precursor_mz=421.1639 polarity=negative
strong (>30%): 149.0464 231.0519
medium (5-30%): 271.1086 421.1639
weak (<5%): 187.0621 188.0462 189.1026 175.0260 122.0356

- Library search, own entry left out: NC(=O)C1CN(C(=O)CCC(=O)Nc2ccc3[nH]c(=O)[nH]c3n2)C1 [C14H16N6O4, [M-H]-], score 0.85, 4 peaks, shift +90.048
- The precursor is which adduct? [M-H]-
- Molecular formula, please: C21H22N6O4
- Assigned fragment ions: 271.1086 C15H15N2O3-; 231.0519 C10H7N4O3-; 149.0464 C6H5N4O-
- What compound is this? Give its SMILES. Cc1ccc(N2CCN(C(=O)CCC(=O)Nc3ccc4[nH]c(=O)[nH]c4n3)CC2=O)cc1
- Instrument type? Orbitrap ID-X
- Collision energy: 30% (normalized)
